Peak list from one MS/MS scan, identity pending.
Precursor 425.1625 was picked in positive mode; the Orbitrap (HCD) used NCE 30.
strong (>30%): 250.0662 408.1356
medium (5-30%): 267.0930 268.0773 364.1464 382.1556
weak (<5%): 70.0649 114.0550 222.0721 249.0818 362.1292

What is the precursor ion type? [M+H]+
What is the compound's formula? C22H21FN4O4
Can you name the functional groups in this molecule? carboxylic acid; amide; urea; benzene ring; pyridine; aryl fluoride
Annotated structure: C(CCCNC(N)=O)(NC(=O)c1cc(-c2ccc(F)cc2)nc2ccccc12)C(=O)O
State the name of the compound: EiM08-22274
